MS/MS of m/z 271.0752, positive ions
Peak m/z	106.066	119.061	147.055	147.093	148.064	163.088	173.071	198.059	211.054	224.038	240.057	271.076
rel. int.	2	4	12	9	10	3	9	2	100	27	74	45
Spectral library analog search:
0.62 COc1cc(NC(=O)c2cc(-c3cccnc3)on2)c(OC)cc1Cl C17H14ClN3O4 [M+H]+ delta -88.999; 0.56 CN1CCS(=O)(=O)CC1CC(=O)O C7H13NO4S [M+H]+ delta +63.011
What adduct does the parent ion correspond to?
[M+H]+
Best-fit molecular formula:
C11H14N2O4S
Determine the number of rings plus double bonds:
6
Substructures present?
amide; aniline nitrogen; sulfonamide; benzene ring
Putative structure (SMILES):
CONC(=O)c1ccc(N2CCCS2(=O)=O)cc1
State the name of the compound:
4-(1,1-dioxo-1lambda6,2-thiazolidin-2-yl)-N-methoxybenzamide
MS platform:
Bruker timsTOF Pro 2
Which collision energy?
20 eV
Collision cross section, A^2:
160.6
